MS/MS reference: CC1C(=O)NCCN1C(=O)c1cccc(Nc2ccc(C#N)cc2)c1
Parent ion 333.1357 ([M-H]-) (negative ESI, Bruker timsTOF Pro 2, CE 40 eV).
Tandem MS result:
m/e | I(rel) [%] | annotation
117.046 | 72 | C7H5N2-
191.061 | 28 | C13H7N2-
192.069 | 100 | C13H8N2-
193.076 | 86 | C13H9N2-
218.072 | 20 | C14H8N3-
247.089 | 16 | C16H11N2O-
262.098 | 28 | C16H12N3O-
333.136 | 46 | C19H17N4O2-
CCS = 184.1
